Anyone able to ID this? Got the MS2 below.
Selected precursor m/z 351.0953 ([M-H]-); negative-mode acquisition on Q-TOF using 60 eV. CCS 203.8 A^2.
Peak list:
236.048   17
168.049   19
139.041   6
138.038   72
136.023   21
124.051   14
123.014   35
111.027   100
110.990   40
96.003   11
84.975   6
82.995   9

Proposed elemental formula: C15H20N4O2S2. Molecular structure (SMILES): CCCCc1nnc(NC(=O)N2CCOC(c3ccsc3)C2)s1.
